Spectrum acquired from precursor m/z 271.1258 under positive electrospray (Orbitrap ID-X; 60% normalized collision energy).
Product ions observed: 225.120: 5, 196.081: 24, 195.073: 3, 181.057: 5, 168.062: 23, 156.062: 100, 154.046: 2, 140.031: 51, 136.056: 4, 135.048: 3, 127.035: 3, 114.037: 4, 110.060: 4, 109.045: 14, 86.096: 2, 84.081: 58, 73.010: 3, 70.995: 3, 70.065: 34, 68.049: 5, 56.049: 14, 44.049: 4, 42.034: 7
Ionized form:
[M+H]+
Based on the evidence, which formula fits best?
C13H16F2N2O2
Product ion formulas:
156.062 C8H8F2N+; 140.031 C7H4F2N+; 84.081 C5H10N+
What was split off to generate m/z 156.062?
C5H9NO2
Please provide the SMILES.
CC(C(=O)O)N1CCN(c2cc(F)ccc2F)CC1
